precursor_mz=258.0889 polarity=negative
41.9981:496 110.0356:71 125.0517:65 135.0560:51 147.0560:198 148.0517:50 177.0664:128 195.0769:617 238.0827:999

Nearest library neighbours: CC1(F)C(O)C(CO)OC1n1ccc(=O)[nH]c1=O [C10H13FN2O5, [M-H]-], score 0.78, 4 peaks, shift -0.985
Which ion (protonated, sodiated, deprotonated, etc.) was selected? [M-H]-
Best-fit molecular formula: C10H14FN3O4
Neutral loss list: FH (hydrogen fluoride) to 238.0827
Molecule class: Pyrimidine 2-deoxyribonucleosides
What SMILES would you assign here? CC1(F)C(O)C(CO)OC1n1ccc(N)nc1=O
MS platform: Orbitrap ID-X
CE: NCE 20%
